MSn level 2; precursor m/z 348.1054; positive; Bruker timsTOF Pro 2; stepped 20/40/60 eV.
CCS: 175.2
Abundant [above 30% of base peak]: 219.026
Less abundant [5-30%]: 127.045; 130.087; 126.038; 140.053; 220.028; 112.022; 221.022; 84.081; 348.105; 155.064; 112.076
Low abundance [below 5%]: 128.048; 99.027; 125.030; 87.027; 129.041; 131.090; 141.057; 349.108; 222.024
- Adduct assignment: [M+H]+
- Formula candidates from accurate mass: C13H19ClFN5OS (-0.5 ppm), C14H17N7S2 (-1.6 ppm), C13H21N3O4S2 (+2.2 ppm); 86 CHNOPSFCl formulas within 10 ppm
- Chemical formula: C13H21N3O4S2
- Identify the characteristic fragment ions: 84.081 = tetrahydropyridinium (piperidine type)
- Proper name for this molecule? 1-{[2-(5-ethyl-1,3-thiazol-2-yl)ethyl]sulfamoyl}piperidine-3-carboxylic acid
- 2D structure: OC(=O)C1CCCN(S(=O)(=O)NCCc2ncc(CC)s2)C1
